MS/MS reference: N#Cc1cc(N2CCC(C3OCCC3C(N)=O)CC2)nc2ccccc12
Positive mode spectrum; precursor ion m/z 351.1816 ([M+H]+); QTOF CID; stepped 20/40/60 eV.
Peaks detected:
79.054  0.03 (C6H7+)
91.054  0.04 (C7H7+)
119.086  0.02 (C9H11+)
153.045  0.21 (C10H5N2+)
155.060  0.03 (C10H7N2+)
170.072  0.02 (C10H8N3+)
182.072  0.57 (C11H8N3+)
196.087  0.03 (C12H10N3+)
234.102  0.03 (C15H12N3+)
248.119  0.04 (C16H14N3+)
334.155  0.08 (C20H20N3O2+)
351.182  1.00 (C20H23N4O2+)
